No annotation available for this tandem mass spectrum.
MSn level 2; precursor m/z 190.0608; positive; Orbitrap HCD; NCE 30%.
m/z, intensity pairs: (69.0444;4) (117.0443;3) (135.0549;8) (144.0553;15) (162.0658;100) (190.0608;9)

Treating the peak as [M+H]+ leaves a neutral of 190.0608 - 1.0073 = 189.0535 Da.
Against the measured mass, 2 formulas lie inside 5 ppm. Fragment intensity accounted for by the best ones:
C9H7N3O2 -1.6 ppm, 100%
C6H11ClF3N +1.6 ppm, 0%
Note: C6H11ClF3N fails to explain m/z 162.0658, but C9H7N3O2 accounts for it as C8H8N3O+.
Preferred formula C9H7N3O2 -- -1.6 ppm, RDBE 8, strongest fragment support.
Main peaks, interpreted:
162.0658 C8H8N3O+, loss of carbon monoxide (CO)
144.0553 C8H6N3+, loss of formic acid (or H2O + CO) (CH2O2)
69.0444 C3H5N2+, loss of C6H3NO2
Each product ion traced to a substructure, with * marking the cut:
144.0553 *c1cccc(-n2cccn2)n1
69.0444 *n1cccn1
Output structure O=C(O)c1cccc(-n2cccn2)n1, formula C9H7N3O2.
